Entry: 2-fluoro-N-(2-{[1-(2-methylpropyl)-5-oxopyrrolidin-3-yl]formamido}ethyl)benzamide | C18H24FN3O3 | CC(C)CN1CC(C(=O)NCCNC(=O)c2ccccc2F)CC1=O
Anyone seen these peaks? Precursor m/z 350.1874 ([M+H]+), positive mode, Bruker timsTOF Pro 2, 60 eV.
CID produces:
74.016  2, 75.024  5, 84.045  3, 86.097  6, 95.030  37, 123.024  100, 166.067  11
